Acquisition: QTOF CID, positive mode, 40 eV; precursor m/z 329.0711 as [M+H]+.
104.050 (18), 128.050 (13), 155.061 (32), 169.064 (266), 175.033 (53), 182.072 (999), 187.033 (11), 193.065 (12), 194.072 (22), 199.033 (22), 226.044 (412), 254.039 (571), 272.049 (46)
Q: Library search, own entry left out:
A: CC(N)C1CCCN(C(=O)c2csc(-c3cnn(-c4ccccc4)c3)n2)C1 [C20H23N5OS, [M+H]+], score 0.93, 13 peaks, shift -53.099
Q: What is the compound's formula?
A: C15H12N4O3S
Q: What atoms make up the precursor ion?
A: C15H13N4O3S+
Q: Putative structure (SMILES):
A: NC(=O)COC(=O)c1csc(-c2cnn(-c3ccccc3)c2)n1
Q: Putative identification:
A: carbamoylmethyl 2-(1-phenyl-1H-pyrazol-4-yl)-1,3-thiazole-4-carboxylate
